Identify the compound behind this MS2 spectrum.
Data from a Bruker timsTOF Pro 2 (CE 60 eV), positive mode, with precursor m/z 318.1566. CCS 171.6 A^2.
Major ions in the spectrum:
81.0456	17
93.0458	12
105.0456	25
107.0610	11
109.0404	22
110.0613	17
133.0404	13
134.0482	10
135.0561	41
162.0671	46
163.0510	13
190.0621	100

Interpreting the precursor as [M+H]+ gives M = 318.1566 - 1.0073, i.e. 317.1493 Da.
10 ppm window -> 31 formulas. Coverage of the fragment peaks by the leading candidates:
C15H19N5O3 +1.7 ppm, 100%
C13H21F2N5S +2.4 ppm, 82%
C10H20ClN9O +4.4 ppm, 82%
C13H18F3N5O +9.4 ppm, 100%
C10H17F2N9O -9.7 ppm, 100%
Tie-break: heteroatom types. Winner C15H19N5O3 (+1.7 ppm, RDBE 9); runner-up C13H18F3N5O needs more element kinds.
Going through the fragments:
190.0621 C9H8N3O2+, loss of C6H12N2O
162.0671 C8H8N3O+, loss of C7H12N2O2
135.0561 C7H7N2O+, loss of C8H13N3O2
133.0404 C7H5N2O+, loss of C8H15N3O2
110.0613 C6H8NO+, loss of C9H12N4O2
109.0404 C5H5N2O+, loss of C10H15N3O2
81.0456 C4H5N2+, loss of C11H15N3O3
Fragment-to-structure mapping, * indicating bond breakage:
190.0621 *C(=O)c1c(C)nc2ccc(OC)nn12
162.0671 *c1c(C)nc2ccc(OC)nn12
110.0613 *CC(=O)N(C)C(C)C*
Confirmed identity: 4-{6-methoxy-2-methylimidazo[1,2-b]pyridazine-3-carbonyl}-1,6-dimethylpiperazin-2-one, C15H19N5O3, COc1ccc2nc(C)c(C(=O)N3CC(=O)N(C)C(C)C3)n2n1
